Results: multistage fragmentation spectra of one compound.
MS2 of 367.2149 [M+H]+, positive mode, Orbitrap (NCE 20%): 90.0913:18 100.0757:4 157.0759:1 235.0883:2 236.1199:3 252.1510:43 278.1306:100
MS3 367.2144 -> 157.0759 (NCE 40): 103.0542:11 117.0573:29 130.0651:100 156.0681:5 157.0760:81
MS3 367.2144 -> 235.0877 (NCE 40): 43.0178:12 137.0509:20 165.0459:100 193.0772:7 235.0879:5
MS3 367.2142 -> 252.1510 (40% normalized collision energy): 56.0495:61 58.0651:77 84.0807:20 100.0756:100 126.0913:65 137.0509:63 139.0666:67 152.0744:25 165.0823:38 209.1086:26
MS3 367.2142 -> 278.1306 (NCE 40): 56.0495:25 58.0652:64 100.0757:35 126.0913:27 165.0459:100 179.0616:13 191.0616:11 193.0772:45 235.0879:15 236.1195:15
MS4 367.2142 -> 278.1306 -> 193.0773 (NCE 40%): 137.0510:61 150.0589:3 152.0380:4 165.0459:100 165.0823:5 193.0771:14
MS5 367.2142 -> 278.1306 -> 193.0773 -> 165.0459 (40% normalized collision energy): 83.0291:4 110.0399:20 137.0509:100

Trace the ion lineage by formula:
C18H28FN4O3+ -(C8H19FN2O3)-> C10H9N2+
C18H28FN4O3+ -(C6H16N2O)-> C12H12FN2O2+
C18H28FN4O3+ -(C5H9NO2)-> C13H19FN3O+
C18H28FN4O3+ -(C4H11NO)-> C14H17FN3O2+ -(C4H7NO)-> C10H10FN2O+ -(C2H4)-> C8H6FN2O+
1. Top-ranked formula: C18H27FN4O3
2. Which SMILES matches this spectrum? CC(=O)N1CCCN(c2ccc(F)cc2NC(=O)NC(C)(C)CO)CC1
